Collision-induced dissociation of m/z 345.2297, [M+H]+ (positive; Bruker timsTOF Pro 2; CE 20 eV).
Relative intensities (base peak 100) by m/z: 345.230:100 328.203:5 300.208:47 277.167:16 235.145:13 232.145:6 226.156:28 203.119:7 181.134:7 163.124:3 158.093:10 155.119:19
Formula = C19H28N4O2
Smiles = NC(=O)CN(CC(=O)NCCN1CCc2ccccc21)C1CCCC1
